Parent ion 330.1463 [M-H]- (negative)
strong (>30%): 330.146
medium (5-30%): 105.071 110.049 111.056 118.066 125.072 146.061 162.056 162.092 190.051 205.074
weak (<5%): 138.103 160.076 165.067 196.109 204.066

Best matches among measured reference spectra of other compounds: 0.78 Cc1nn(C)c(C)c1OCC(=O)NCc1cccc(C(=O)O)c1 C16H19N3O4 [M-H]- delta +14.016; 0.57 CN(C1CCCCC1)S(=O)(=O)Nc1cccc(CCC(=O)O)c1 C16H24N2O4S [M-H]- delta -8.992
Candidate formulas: C17H21N3O4 (+1.1 ppm), C10H18F5N7 (-2.4 ppm), C9H26ClN7O2S (-6.5 ppm), C11H26ClN3O6 (+7.7 ppm); 45 CHNOPSFCl formulas within 10 ppm
Write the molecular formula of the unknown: C17H21N3O4
Assign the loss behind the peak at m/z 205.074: C6H9N2O
Give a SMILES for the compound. Cc1nn(C)c(C)c1OCC(=O)N(C)Cc1ccc(C(=O)O)cc1
Instrument: Bruker timsTOF Pro 2
Which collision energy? stepped 20/40/60 eV
CCS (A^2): 178.8
